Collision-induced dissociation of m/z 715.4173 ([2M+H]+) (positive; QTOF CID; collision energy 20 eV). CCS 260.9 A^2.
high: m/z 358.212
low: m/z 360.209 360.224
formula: C20H27N3O3
precursor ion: C40H55N6O6+
fragments: 358.212 C20H28N3O3+
